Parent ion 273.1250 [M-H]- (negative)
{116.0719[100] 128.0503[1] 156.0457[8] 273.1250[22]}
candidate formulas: C10H21F3N2OS (-1.4 ppm), C15H18N2O3 (+1.9 ppm), C9H19N6O2P (+5.7 ppm), C15H21ClF2 (+8.4 ppm); 18 CHNOPSFCl formulas within 10 ppm
formula: C15H18N2O3
fragments: 156.0457 C10H6NO-; 116.0719 C5H10NO2-
class: Organic acids and derivatives > Carboxylic acids and derivatives
smiles: C(=O)(Cc1c[nH]c2ccccc12)NC(C(=O)O)C(C)C
name: 2-[2-(1H-indol-3-yl)acetamido]-3-methylbutanoic acid
reported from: Solanum lycopersicum
instrument: Bruker timsTOF Pro 2
collision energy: 20 eV
ccs: 171.5
